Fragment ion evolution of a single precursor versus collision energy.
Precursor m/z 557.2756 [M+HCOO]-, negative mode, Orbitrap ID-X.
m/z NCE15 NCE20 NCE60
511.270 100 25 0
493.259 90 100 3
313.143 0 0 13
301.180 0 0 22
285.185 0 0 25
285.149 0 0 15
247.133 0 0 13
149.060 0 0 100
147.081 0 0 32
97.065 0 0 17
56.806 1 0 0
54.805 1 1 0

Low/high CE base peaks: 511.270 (C30H39O7-) / 149.060 (C9H9O2-).
fragments	511.270 C30H39O7-, 493.259 C30H37O6-, 313.143 C19H21O4-, 301.180 C19H25O3-, 285.185 C19H25O2-, 285.149 C18H21O3-, 247.133 C15H19O3-, 149.060 C9H9O2-
formula	C30H40O7
smiles	CC(=CC(=O)CC(C)C(=O)O)C1CC(=O)C2(C)C3=C(C(=O)CC12C)C1(C)CCC(=O)C(C)(C)C1CC3O
name	Ganoderenic Acid D
